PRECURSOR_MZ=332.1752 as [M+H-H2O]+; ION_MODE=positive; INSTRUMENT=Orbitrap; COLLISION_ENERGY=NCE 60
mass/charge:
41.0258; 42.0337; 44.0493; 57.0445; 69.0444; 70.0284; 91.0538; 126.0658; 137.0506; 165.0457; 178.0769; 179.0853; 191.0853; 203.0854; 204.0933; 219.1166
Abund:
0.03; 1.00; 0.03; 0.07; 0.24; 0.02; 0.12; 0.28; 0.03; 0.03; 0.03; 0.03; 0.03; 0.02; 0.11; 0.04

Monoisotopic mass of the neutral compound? 349.1790. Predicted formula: C21H23N3O2. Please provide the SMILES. Cc1noc(CN2CCC(O)(c3ccc(-c4ccccc4)cc3)CC2)n1.
